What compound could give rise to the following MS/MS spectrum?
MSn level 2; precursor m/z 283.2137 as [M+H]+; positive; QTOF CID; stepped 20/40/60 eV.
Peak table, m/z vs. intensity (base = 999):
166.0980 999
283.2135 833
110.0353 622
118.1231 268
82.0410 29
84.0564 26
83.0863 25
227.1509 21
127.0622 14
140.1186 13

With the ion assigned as [M+H]+, the free molecule has mass 283.2137 - 1.0073 = 282.2064.
A 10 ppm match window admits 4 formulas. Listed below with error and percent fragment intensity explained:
C11H27FN4O3 -1.0 ppm, 16%
C14H26N4O2 +3.0 ppm, 100%
C9H27ClN8 +6.0 ppm, 95%
C9H24F2N8 -9.8 ppm, 15%
C14H26N4O2 accounts for m/z 127.0622 as C4H7N4O+, something the runner-up C9H27ClN8 cannot do.
C14H26N4O2 was retained as the molecular formula: +3.0 ppm, RDBE 4, best fragment agreement.
Diagnostic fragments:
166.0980 C8H12N3O+, loss of C6H15NO
118.1231 C6H16NO+, loss of C8H11N3O
110.0353 C4H4N3O+, loss of C10H23NO
So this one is 3-[(2S)-1-hydroxy-3,3-dimethylbutan-2-yl]-1-[1-(2-methylpropyl)-1H-pyrazol-4-yl]urea, C14H26N4O2, with SMILES CC(C)Cn1cc(NC(=O)NC(CO)C(C)(C)C)cn1.
